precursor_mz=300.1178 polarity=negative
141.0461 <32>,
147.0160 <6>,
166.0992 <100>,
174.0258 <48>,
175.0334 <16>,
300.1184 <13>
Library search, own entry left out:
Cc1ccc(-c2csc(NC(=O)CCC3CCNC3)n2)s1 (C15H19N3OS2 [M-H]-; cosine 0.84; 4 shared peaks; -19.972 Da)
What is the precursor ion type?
[M-H]-
Formulas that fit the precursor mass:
C8H21ClFN7S (-0.3 ppm), C16H19N3OS (+0.6 ppm), C10H22Cl2FN5 (+4.8 ppm), C21H16FN (-5.3 ppm), C15H24ClNOS (-5.4 ppm); 31 CHNOPSFCl formulas within 10 ppm
Which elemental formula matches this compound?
C16H19N3OS
Tentative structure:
CN1CCC(C(=O)Nc2ncc(-c3ccccc3)s2)CC1
Instrument:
Bruker timsTOF Pro 2
CE:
40 eV
Collision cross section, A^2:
178.2
